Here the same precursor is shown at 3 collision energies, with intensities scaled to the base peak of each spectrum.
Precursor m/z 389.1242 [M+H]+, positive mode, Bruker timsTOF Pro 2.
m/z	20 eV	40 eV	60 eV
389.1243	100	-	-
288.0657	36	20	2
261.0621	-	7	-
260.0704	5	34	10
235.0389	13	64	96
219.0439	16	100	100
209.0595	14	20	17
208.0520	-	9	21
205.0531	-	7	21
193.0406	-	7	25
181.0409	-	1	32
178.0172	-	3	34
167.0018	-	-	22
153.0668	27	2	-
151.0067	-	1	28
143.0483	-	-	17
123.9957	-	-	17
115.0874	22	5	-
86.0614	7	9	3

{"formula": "C16H17ClN8O2", "smiles": "Cc1nc(-c2ccc(NC(=O)c3cn(CC(=O)N(C)C)nn3)cc2Cl)n[nH]1"}
